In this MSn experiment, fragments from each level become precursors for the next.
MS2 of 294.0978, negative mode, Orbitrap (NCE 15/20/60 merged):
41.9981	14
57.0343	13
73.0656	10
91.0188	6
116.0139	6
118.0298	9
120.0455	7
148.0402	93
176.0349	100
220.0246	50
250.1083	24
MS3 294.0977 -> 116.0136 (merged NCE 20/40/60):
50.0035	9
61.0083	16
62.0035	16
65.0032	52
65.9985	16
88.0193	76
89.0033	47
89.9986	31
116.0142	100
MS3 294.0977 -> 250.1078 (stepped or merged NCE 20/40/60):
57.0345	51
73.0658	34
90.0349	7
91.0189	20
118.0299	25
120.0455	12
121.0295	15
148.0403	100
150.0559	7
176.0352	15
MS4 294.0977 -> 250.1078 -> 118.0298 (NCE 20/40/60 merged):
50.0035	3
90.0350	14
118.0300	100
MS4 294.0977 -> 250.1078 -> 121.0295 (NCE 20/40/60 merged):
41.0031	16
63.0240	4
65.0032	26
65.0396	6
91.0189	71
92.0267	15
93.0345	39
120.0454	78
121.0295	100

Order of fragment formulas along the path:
C14H16NO6- -(C7H14O5)-> C7H2NO-
C14H16NO6- -(CO2)-> C13H16NO4- -(C6H12O3)-> C7H4NO-
C14H16NO6- -(CO2)-> C13H16NO4- -(C6H11NO2)-> C7H5O2-
Question: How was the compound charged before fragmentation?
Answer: [M-H]-
Question: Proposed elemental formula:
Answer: C14H17NO6
Question: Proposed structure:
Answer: CC(C)(C)OC(=O)NC(C(=O)O)c1ccc2c(c1)OCO2
